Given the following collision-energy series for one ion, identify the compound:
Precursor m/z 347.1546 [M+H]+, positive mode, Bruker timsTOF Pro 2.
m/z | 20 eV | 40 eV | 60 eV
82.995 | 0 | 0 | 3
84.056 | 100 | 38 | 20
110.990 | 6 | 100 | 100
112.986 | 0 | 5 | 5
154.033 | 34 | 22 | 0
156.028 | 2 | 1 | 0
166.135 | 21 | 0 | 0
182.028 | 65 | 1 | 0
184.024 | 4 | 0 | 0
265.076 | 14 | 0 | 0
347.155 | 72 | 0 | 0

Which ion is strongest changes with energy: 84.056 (C3H6N3+) at the low end, 110.990 (C5H3OS+) at the high end.
Question: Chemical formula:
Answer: C17H22N4O2S
Question: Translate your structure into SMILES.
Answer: CC(NC(=O)c1cccs1)C(=O)Nc1ccnn1C1CCCCC1
